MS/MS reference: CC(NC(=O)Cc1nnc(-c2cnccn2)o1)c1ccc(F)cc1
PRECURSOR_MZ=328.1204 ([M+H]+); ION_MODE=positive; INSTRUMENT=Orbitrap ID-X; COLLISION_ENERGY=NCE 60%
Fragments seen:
123.0602[100.0] / 103.0540[79.7] / 189.0407[15.1] / 97.0394[10.7] / 105.0445[5.9] / 125.0343[4.9] / 106.0397[4.2] / 95.0489[4.1] / 145.0281[2.5] / 161.0457[2.2]
